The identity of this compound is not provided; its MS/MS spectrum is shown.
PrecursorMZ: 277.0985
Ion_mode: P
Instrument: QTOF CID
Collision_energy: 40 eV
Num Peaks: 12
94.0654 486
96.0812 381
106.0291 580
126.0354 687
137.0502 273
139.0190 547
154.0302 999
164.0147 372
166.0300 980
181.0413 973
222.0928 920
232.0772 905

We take [M+H]+, so the intact neutral weighs 277.0985 - 1.0073 = 276.0912 Da.
Mass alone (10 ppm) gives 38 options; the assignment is C14H13FN2O3, error +0.7 ppm, RDBE 9.
My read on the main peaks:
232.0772 C13H11FNO2+, loss of formamide (or NH3 + CO) (CH3NO)
222.0928 C12H13FNO2+, loss of C2HNO
166.0300 C8H5FNO2+, loss of C6H9NO
154.0302 C7H5FNO2+, loss of C7H9NO
139.0190 C7H4FO2+, loss of C7H10N2O
126.0354 C6H5FNO+, loss of C8H9NO2
106.0291 C6H4NO+, loss of C8H10FNO2
96.0812 C6H10N+, loss of C8H4FNO3
94.0654 C6H8N+, loss of C8H6FNO3
Identified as 4-(1-cyanocyclopentaneamido)-3-fluorobenzoic acid (C14H13FN2O3); SMILES: N#CC1(C(=O)Nc2ccc(C(=O)O)cc2F)CCCC1
